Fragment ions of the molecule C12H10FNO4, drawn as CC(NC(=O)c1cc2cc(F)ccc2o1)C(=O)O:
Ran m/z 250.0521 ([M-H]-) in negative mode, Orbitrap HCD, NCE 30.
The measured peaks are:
1) 135.0250 : 1.00 "C8H4FO-"
2) 41.9982 : 0.09 "CNO-"
3) 191.0386 : 0.09 "C10H6FNO2-"
4) 206.0621 : 0.09 "C11H9FNO2-"
5) 163.0563 : 0.08
6) 129.0157 : 0.06
7) 137.0408 : 0.03 "C8H6FO-"
8) 179.0148 : 0.02
